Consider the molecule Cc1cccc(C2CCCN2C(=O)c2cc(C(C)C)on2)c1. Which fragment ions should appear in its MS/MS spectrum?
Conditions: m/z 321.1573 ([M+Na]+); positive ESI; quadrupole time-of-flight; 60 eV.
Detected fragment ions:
strong (> 30 %) at m/z 91.0545 [C7H7+]; 105.0702 [C8H9+]; 129.0701 [C10H9+]; 130.0770.
medium (5–30 %) at m/z 115.0544 [C9H7+]; 117.0699 [C9H9+]; 128.0617; 145.1013.
Collision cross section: 184.7
